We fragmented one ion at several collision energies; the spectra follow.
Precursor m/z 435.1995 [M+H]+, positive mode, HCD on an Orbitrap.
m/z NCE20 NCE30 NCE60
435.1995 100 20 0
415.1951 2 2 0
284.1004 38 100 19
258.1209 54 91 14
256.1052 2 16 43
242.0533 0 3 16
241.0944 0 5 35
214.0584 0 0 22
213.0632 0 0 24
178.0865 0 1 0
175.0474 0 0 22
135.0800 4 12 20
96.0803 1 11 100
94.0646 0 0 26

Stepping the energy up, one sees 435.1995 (C22H26F3N4O2+) lose its lead to 96.0803 (C6H10N+).
formula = C22H25F3N4O2
smiles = COc1ccc(CCNC(=O)N2CCC3CN(c4ccc(C(F)(F)F)cn4)CC32)cc1
name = N-[2-(4-methoxyphenyl)ethyl]-5-[5-(trifluoromethyl)pyridin-2-yl]-octahydropyrrolo[3,4-b]pyrrole-1-carboxamide
